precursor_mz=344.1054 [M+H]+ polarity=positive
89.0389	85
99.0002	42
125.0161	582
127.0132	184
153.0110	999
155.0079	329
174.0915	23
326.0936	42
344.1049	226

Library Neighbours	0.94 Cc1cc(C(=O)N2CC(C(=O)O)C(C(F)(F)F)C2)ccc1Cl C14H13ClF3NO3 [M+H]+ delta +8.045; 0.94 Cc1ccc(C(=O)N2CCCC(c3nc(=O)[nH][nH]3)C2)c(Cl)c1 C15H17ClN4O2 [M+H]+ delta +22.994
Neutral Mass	343.0975
Candidate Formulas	C19H18ClNO3 (+1.8 ppm), C11H16F3N3O6 (-2.9 ppm), C15H11F2N7O (-3.5 ppm), C13H19ClN5O2P (+4.8 ppm); 79 CHNOPSFCl formulas within 10 ppm
Formula	C19H18ClNO3
Precursor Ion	C19H19ClNO3+
Fragments	326.0936 C19H17ClNO2+; 153.0110 C8H6ClO+; 125.0161 C7H6Cl+; 89.0389 C7H5+
Diagnostic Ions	125.0161 = chlorobenzyl
Smiles	Cc1c(Cl)cccc1C(=O)N1CC(C(=O)O)C(c2ccccc2)C1
Instrument	Bruker timsTOF Pro 2
Collision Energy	20/40/60 eV combined
Ccs	178.9
